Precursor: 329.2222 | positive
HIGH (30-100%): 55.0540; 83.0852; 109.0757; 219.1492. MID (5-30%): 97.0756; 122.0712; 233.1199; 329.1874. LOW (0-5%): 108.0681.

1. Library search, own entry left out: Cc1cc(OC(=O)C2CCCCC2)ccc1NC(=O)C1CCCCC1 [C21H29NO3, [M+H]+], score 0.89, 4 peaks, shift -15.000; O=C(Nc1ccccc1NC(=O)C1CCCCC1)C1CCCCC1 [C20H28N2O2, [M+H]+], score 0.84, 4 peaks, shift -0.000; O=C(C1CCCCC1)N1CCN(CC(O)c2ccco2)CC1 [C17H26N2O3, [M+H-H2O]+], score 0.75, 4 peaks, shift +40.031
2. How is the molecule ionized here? [M+H]+
3. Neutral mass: 328.2151
4. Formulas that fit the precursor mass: C20H28N2O2 (-0.5 ppm), C17H32ClF3 (+1.4 ppm), C13H28N8S (-2.6 ppm), C13H25FN8O (+4.2 ppm); 11 CHNOPSFCl formulas within 5 ppm
5. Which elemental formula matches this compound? C20H28N2O2
6. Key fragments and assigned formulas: 219.1492 C13H19N2O+; 109.0757 C6H9N2+; 108.0681 C6H8N2+; 83.0852 C6H11+; 55.0540 C4H7+
7. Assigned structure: c1cc(NC(=O)C2CCCCC2)ccc1NC(=O)C1CCCCC1
8. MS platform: Orbitrap ID-X
9. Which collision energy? NCE 60%
